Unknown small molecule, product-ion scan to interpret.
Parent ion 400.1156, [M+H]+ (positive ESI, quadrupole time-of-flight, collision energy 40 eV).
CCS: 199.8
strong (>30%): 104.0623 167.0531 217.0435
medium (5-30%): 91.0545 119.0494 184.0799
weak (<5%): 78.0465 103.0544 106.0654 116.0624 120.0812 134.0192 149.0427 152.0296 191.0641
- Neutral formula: C20H21N3O2S2
- SMILES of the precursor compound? Cc1ccccc1-c1cnc(NC(=O)NC(CS(C)=O)c2ccccc2)s1
- Which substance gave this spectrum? 1-(2-methanesulfinyl-1-phenylethyl)-3-[5-(2-methylphenyl)-1,3-thiazol-2-yl]urea
